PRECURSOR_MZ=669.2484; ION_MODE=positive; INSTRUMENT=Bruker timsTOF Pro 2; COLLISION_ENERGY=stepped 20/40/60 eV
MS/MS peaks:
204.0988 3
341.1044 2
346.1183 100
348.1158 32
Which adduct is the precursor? [2M+Na]+
Formula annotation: C17H22ClNO3
Putative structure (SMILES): CCC(Oc1ccccc1Cl)C(=O)N1CC2(CCOCC2)C1
